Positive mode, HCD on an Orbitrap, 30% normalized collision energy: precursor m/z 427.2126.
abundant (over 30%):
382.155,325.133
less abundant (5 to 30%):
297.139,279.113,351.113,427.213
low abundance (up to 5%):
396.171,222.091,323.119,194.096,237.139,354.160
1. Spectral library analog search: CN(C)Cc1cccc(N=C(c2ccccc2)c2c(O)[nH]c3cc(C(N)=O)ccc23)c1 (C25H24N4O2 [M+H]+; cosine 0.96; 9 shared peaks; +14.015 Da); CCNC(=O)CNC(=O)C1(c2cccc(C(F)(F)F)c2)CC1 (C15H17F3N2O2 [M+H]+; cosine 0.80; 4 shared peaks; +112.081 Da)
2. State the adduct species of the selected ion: [M+H]+
3. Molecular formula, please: C26H26N4O2
4. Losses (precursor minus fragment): CH5N (methylamine) to 396.171; C2H7N (dimethylamine or ethylamine) to 382.155
5. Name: MEK inhibitor
6. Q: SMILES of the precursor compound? CNC(=O)c1ccc2c(C(=Nc3cccc(CN(C)C)c3)c3ccccc3)c(O)[nH]c2c1
